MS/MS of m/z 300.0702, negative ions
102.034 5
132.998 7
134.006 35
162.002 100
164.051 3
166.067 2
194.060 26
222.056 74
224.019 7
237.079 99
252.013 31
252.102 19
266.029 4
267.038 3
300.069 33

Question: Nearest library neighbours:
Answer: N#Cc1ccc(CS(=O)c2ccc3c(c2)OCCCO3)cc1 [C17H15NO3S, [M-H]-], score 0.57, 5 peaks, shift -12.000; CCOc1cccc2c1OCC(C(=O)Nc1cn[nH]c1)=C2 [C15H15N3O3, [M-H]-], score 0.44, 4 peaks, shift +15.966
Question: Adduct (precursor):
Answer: [M-H]-
Question: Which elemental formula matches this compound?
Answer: C16H15NO3S
Question: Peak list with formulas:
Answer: 266.029 C15H8NO2S-, 252.013 C14H6NO2S-, 224.019 C13H6NOS-, 162.002 C8H4NOS-, 134.006 C7H4NS-, 102.034 C7H4N-
Question: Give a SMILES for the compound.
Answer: COc1ccc(S(=O)Cc2ccc(C#N)cc2)cc1OC
Question: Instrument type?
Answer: Bruker timsTOF Pro 2
Question: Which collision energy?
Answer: stepped 20/40/60 eV
Question: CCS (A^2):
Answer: 172.9
